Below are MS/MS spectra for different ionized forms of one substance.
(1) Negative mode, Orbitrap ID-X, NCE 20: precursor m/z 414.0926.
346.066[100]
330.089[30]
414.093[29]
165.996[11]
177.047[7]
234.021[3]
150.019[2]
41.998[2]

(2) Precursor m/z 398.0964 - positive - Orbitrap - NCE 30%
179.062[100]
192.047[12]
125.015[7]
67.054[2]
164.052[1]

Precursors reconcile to 415.0999 from 414.0926 as [M-H]-, 415.0997 from 398.0964 as [M+H-H2O]+.
1. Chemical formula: C22H22ClNO3S
2. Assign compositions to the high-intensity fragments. from the [M+H-H2O]+ precursor, 192.047 C10H10NOS+; 179.062 C11H12Cl+; 125.015 C7H6Cl+
3. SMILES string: O=C(NCC(O)(c1ccsc1)c1ccco1)C1(c2ccc(Cl)cc2)CCCC1
